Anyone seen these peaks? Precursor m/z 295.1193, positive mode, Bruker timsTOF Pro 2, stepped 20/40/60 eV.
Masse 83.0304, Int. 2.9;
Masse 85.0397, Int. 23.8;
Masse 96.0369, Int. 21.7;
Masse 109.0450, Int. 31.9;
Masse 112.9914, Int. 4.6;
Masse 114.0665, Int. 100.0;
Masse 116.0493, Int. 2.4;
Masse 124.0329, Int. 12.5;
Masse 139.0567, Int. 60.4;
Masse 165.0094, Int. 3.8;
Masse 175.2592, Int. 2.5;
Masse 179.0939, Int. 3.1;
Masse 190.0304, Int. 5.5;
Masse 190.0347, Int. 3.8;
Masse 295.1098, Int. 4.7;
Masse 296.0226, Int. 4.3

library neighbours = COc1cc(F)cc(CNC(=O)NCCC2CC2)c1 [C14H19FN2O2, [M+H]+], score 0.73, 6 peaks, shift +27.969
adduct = [M+H]+
formula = C13H15FN4O3
diagnostic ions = 109.0450 = fluorobenzyl
smiles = COc1cc(F)cc(CNC(=O)NCc2nc(C)no2)c1
name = 1-[(3-fluoro-5-methoxyphenyl)methyl]-3-[(3-methyl-1,2,4-oxadiazol-5-yl)methyl]urea
